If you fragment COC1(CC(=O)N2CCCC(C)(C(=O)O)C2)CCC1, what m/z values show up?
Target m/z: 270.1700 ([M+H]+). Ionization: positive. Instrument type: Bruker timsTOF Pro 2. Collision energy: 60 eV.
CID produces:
70.0658 14 C4H8N+
79.0544 12 C6H7+
81.0705 10 C6H9+
82.0656 16 C5H8N+
83.0727 16 C5H9N+
96.0446 5 C5H6NO+
96.0812 10 C6H10N+
98.0969 100 C6H12N+
Collision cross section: 158.9
